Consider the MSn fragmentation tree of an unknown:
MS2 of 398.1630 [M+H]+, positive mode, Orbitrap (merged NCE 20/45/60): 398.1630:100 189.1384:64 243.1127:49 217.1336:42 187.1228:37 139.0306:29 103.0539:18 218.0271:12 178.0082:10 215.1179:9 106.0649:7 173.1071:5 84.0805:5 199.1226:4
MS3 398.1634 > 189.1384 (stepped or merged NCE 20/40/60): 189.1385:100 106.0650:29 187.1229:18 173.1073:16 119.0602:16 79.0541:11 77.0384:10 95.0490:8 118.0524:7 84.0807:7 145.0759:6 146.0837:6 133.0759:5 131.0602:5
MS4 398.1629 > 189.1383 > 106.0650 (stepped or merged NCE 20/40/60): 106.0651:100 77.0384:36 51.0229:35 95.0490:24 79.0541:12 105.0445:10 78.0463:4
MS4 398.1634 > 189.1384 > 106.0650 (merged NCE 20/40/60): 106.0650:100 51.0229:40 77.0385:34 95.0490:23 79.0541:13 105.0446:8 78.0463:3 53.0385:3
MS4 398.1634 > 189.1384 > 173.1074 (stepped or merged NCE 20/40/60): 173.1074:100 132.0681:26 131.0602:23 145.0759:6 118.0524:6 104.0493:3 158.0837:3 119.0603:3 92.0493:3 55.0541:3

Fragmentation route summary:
C22H25ClN3O2+ -(C10H8ClNO2)-> C12H17N2+ -(C5H9N)-> C7H8N+
C22H25ClN3O2+ -(C10H8ClNO2)-> C12H17N2+ -(C5H9N)-> C7H8N+
C22H25ClN3O2+ -(C10H8ClNO2)-> C12H17N2+ -(CH4)-> C11H13N2+
{"formula": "C22H24ClN3O2", "smiles": "c1(Cl)ccc(CCNC(=O)c2ccc3c(c2)N(C)C(=O)C2CCCCN32)cc1", "name": "N-[2-(4-CHLOROPHENYL)ETHYL]-5-METHYL-6-OXO-5H,6H,6AH,7H,8H,9H,10H-PYRIDO[1,2-A]QUINOXALINE-3-CARBOXAMIDE"}
